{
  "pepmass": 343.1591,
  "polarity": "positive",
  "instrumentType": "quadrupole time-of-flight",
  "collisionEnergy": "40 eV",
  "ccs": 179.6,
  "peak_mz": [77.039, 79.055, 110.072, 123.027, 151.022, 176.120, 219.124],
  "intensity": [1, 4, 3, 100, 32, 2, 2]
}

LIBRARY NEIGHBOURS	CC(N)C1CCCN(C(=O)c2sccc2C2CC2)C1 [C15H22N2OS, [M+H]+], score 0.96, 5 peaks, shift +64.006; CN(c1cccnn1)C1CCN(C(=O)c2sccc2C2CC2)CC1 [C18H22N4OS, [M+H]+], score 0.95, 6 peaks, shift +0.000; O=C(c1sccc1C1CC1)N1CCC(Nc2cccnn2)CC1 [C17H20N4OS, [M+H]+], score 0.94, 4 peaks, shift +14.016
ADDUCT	[M+H]+
NEUTRAL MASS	342.1514
FORMULA	C18H22N4OS
PRECURSOR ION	C18H23N4OS+
GROUPS	amide; piperidine; thiophene
SMILES	Cc1ccc(NC2CCN(C(=O)c3sccc3C3CC3)CC2)nn1
